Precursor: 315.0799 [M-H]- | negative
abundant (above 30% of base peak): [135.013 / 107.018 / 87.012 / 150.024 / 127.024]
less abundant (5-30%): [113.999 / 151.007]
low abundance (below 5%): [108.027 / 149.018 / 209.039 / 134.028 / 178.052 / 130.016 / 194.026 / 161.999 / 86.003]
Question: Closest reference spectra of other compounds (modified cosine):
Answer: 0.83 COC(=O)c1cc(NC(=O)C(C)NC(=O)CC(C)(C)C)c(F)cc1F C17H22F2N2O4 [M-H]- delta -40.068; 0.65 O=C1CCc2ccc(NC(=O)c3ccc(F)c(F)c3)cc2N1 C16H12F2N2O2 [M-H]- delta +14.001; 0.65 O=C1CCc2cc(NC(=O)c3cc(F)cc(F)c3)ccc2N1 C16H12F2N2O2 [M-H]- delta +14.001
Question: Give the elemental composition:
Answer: C13H14F2N2O5
Question: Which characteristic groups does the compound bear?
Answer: ester; amide; alcohol; methoxy; benzene ring; aryl fluoride
Question: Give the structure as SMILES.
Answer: COC(=O)c1cc(NC(=O)C(=O)NCCCO)c(F)cc1F
Question: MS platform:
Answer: Bruker timsTOF Pro 2
Question: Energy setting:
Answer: 60 eV
Question: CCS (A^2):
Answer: 174.4
